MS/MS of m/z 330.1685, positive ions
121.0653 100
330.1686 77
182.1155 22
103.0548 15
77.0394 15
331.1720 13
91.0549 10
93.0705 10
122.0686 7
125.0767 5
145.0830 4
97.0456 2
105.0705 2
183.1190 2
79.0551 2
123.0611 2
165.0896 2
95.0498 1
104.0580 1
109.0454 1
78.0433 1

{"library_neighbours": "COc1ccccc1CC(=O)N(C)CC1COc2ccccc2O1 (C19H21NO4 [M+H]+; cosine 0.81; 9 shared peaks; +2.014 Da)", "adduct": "[M+H]+", "neutral_mass": "329.1603", "candidate_formulas": "C10H22F3N7S (+0.8 ppm), C11H27N3O6S (-2.5 ppm), C17H22F3NO2 (+2.9 ppm), C9H21F2N7O4 (-3.3 ppm), C12H25F2N3O3S (+8.4 ppm); 37 CHNOPSFCl formulas within 10 ppm", "formula": "C17H22F3NO2", "fragments": "182.1155 C8H15F3N+, 145.0830 C8H11F2+, 121.0653 C8H9O+", "smiles": "CC(C(=O)NCC1CCCC(C(F)(F)F)C1)c1cccc(O)c1", "instrument": "Bruker timsTOF Pro 2", "collision_energy": "stepped 20/40/60 eV", "ccs": "178.5"}
